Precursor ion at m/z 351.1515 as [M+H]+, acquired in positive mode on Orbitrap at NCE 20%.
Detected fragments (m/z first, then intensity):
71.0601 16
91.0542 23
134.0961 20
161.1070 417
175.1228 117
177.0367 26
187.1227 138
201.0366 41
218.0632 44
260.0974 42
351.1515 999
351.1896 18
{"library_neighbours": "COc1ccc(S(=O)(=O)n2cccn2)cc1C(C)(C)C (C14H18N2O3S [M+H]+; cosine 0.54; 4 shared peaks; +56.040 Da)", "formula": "C21H22N2OS", "diagnostic_ions": "91.0542 = benzyl/tropylium", "rdbe": "12", "groups": "tertiary amine, benzene ring, piperazine", "smiles": "Cc1ccc2scc(N3CCN(Cc4ccccc4)CC3)c(=O)c2c1"}
